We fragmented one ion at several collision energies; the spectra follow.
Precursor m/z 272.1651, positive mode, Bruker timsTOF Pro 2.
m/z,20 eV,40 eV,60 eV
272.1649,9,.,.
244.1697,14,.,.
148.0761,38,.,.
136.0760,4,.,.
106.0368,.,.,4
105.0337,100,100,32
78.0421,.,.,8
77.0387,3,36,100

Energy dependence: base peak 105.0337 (C7H5O+) at low CE -> 77.0387 (C6H5+) at high CE.
adduct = [M+H-NH3]+
fragments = 244.1697 C16H22NO+; 148.0761 C9H10NO+; 105.0337 C7H5O+; 77.0387 C6H5+
formula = C17H24N2O2
smiles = NC(=O)CN(CCC1CCCCC1)C(=O)c1ccccc1
name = 2-[N-(2-cyclohexylethyl)-1-phenylformamido]acetamide
